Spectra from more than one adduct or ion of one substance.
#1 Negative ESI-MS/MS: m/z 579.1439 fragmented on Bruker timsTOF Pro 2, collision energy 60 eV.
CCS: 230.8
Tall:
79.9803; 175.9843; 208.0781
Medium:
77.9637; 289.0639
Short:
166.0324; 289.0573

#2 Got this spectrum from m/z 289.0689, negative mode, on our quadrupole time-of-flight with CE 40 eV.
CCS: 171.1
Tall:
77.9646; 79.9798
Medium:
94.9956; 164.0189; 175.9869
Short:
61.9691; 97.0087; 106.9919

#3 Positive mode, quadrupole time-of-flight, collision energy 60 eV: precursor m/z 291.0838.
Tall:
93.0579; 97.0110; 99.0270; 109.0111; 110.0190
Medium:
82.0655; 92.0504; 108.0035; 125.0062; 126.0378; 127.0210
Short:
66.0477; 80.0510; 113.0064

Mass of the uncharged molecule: 290.0756 from 579.1439 as [2M-H]-; 290.0762 from 289.0689 as [M-H]-; 290.0765 from 291.0838 as [M+H]+.
1. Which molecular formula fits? C11H18N2O3S2
2. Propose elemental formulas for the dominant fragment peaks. from the [2M-H]- precursor, 175.9843 C5H6NO2S2-, 166.0324 C8H8NOS-, 79.9803 H2NO2S-, 77.9637 NO2S-
3. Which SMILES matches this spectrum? CC(C)CC(=O)NCCc1ccc(S(N)(=O)=O)s1
4. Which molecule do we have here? 3-methyl-N-[2-(5-sulfamoylthiophen-2-yl)ethyl]butanamide
